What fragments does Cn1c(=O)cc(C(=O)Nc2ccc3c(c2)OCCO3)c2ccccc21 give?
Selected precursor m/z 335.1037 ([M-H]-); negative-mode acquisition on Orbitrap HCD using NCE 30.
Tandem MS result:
strong [30-100%] | 158.0607 [C10H8NO-],307.0713 [C17H11N2O4-],335.1031 [C19H15N2O4-]
medium [5-30%] | 144.0452 [C9H6NO-],160.0402 [C9H6NO2-]
